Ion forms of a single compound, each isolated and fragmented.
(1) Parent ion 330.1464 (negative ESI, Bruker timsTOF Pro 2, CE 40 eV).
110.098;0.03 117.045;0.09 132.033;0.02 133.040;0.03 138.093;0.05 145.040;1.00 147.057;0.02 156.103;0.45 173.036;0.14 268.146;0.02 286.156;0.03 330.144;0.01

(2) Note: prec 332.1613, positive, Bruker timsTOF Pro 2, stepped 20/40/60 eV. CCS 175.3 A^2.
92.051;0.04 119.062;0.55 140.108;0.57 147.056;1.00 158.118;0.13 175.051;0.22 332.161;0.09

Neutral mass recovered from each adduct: 331.1537 from 330.1464 as [M-H]-, 331.1540 from 332.1613 as [M+H]+.
Formula	C17H21N3O4
Fragments	from the [M-H]- precursor, 173.036 C9H5N2O2-, 156.103 C8H14NO2-, 145.040 C8H5N2O-, 138.093 C8H12NO-, 117.045 C7H5N2-
Smiles	O=C(O)CCC1CCCCN1C(=O)Cn1c(=O)[nH]c2ccccc21
